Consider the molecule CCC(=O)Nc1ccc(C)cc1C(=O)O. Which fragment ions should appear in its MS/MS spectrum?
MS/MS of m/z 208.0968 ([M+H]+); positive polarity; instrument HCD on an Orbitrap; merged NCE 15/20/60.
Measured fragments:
No.  Mass  intensity
1  57.033  0.07
2  77.038  0.02
3  79.054  0.24
4  95.049  0.09
5  106.065  0.34
6  134.060  1.00
7  152.071  0.16
8  190.086  0.12
